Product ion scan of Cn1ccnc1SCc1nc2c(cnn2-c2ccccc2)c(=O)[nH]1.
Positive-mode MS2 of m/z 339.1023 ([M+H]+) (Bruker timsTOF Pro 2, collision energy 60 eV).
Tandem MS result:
81.045, 14% | 83.061, 15% | 86.006, 14% | 89.039, 13% | 113.018, 28% | 114.025, 100% | 116.050, 57% | 131.061, 13% | 141.046, 22% | 143.062, 30% | 144.048, 32% | 168.057, 17% | 170.072, 18% | 186.067, 26% | 196.052, 28% | 198.067, 42%
CCS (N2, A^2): 173.2
